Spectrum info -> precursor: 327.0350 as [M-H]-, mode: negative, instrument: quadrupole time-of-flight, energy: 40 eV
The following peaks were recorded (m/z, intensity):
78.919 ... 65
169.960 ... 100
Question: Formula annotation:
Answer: C13H17BrN2O3
Question: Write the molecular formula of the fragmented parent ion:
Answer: C13H16BrN2O3-
Question: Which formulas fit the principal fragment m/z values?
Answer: 169.960 C6H5BrN-, 78.919 Br-
Question: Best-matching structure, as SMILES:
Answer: O=C(CN1CC(O)CC1CO)Nc1ccc(Br)cc1
Question: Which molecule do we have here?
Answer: N-(4-bromophenyl)-2-[(2S,4S)-4-hydroxy-2-(hydroxymethyl)pyrrolidin-1-yl]acetamide
